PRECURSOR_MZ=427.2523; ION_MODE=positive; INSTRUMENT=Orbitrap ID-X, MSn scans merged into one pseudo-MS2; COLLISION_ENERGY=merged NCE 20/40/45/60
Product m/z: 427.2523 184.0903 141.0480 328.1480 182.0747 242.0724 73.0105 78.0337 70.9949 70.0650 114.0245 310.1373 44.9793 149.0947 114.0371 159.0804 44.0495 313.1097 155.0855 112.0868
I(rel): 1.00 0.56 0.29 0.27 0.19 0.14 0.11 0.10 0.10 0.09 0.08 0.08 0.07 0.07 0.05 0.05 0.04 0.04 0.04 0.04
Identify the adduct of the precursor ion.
[M+H]+
What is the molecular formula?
C24H34N4OS
Which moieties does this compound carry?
amide, tertiary amine, benzene ring, piperidine, piperazine, thiazole
Deduced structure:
CC1CCN(Cc2csc(N3CCN(C(=O)CCCc4ccccc4)CC3)n2)CC1
What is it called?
1-(4-{4-[(4-METHYLPIPERIDIN-1-YL)METHYL]-1,3-THIAZOL-2-YL}PIPERAZIN-1-YL)-4-PHENYLBUTAN-1-ONE
